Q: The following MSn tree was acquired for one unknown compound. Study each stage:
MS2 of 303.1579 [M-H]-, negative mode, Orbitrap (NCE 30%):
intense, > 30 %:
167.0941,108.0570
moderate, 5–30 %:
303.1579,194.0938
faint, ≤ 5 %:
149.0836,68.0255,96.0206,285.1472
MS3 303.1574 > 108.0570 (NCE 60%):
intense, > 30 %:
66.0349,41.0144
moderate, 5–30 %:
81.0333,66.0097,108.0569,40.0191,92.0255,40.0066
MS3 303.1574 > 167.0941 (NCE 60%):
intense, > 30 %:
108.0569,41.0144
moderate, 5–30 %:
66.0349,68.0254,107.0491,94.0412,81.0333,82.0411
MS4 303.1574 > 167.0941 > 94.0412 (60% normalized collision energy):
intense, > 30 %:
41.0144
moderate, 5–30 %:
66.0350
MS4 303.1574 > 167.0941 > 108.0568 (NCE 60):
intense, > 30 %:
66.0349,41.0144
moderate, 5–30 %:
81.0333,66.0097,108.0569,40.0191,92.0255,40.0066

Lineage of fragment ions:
C14H19N6O2- -(C9H13N3O2)-> C5H6N3-
C14H19N6O2- -(C7H8N2O)-> C7H11N4O- -(C3H7NO)-> C4H4N3-
C14H19N6O2- -(C7H8N2O)-> C7H11N4O- -(C2H5NO)-> C5H6N3-
1. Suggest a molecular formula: C14H20N6O2
2. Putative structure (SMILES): Cc1cc(C)n(CC(=O)NCC2CCC(c3ncn[nH]3)O2)n1
